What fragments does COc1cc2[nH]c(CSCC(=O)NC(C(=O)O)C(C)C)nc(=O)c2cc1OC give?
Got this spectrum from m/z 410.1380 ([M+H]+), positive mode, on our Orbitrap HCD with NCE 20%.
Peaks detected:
dominant | 251.0485 [C11H11N2O3S+], 410.1384 [C18H24N3O6S+]
intermediate | 221.0923 [C11H13N2O3+], 293.0593 [C13H13N2O4S+], 311.0699
minor | 265.0645 [C12H13N2O3S+], 364.1328 [C17H22N3O4S+]
